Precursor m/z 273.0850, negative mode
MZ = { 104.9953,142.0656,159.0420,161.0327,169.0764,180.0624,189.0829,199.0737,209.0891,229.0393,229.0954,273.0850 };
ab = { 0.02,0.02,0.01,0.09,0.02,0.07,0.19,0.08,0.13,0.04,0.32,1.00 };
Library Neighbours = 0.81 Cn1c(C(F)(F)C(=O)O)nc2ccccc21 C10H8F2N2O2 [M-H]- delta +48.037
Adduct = [M-H]-
Candidate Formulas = C9H20ClFN2O2S (+1.7 ppm), C12H13F3N2O2 (-2.3 ppm), C8H20FN2O3PS (+2.4 ppm), C7H19N2O7P (-2.6 ppm); 15 CHNOPSFCl formulas within 5 ppm
Formula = C12H13F3N2O2
Smiles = O=C(O)C1CCN(c2ccc(C(F)(F)F)cn2)CC1
Instrument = Orbitrap ID-X
Collision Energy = NCE 20/30/60 merged
